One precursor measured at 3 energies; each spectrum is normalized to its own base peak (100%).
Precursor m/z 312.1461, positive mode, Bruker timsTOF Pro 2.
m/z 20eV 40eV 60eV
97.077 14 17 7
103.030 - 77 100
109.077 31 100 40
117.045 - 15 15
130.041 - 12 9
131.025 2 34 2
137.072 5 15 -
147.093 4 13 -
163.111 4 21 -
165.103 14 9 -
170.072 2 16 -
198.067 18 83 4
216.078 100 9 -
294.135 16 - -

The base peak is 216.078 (C11H10N3O2+) when the collision energy is low and 103.030 (C6H3N2+) when it is high.
Question: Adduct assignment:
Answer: [M+H]+
Question: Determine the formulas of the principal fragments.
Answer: 294.135 C16H16N5O+; 216.078 C11H10N3O2+; 198.067 C11H8N3O+; 170.072 C10H8N3+; 165.103 C9H13N2O+; 147.093 C9H11N2+; 137.072 C7H9N2O+; 131.025 C7H3N2O+
Question: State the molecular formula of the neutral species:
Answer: C16H17N5O2
Question: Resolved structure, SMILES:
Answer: Cc1c(C2OCCC2NC(=O)c2ccc(C#N)cn2)cnn1C
